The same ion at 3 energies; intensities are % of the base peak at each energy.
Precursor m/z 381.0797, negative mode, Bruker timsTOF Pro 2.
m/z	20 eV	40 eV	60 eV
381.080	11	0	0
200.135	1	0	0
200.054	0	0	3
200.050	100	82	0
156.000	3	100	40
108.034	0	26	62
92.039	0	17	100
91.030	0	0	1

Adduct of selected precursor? [M-H]-. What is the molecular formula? C16H19ClN4O3S. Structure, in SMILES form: CC(NC(=O)Nc1ccc(S(=O)(=O)N(C)C)cn1)c1cccc(Cl)c1.
